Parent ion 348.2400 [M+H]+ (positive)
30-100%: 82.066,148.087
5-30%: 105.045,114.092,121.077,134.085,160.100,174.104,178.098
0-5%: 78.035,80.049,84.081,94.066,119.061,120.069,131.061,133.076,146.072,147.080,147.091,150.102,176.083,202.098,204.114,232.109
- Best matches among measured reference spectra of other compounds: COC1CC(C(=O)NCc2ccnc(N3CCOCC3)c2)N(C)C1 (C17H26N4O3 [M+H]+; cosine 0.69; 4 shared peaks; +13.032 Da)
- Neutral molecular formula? C18H29N5O2
- Precursor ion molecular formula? C18H30N5O2+
- what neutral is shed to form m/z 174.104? C8H18N2O2
- SMILES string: COC1CC(C(=O)NCc2ccnc(N3CCN(C)CC3)c2)N(C)C1
- Instrument: Bruker timsTOF Pro 2
- CE: 60 eV
- Collision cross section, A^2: 185.4
